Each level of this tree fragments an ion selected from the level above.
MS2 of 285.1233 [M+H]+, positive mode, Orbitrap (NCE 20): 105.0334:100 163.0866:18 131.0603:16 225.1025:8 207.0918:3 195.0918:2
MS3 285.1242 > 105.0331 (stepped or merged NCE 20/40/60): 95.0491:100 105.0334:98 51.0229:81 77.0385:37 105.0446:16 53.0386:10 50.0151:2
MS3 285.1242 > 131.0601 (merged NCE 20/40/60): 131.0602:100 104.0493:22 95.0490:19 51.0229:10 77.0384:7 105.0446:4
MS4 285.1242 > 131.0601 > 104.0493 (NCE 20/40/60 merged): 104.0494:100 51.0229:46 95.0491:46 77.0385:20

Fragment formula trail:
C16H17N2O3+ -(C9H12N2O2)-> C7H5O+
C16H17N2O3+ -(C8H10O3)-> C8H7N2+ -(CHN)-> C7H6N+
{"formula": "C16H16N2O3", "smiles": "COCC(=O)Nc1ccccc1NC(=O)c1ccccc1", "name": "N-[2-(2-methoxyacetamido)phenyl]benzamide"}
